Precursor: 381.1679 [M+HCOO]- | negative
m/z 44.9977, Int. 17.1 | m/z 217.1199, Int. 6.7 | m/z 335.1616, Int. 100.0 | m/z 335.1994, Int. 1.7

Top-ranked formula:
C18H20N6O
Major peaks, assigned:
335.1616 C18H19N6O-; 217.1199 C10H13N6-
Loss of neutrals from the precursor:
CH2O2 (formic acid from the adduct) to 335.1616
Compound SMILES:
Cc1nc(NCCNC(=O)Cc2ccccc2)cc(-n2cccn2)n1
Which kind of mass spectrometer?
Orbitrap ID-X
Energy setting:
NCE 15%
